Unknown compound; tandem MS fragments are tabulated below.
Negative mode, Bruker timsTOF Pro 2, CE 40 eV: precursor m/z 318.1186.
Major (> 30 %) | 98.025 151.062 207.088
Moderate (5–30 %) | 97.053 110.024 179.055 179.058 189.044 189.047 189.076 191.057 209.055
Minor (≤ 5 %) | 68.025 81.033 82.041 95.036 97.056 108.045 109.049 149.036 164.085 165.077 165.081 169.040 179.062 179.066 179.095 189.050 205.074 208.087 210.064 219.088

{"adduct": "[M-H]-", "formula": "C12H16F3N5O2", "groups": "amide; lactam; trifluoromethyl", "smiles": "CCn1cnnc1CNC(=O)C1CC(=O)N(CC(F)(F)F)C1"}
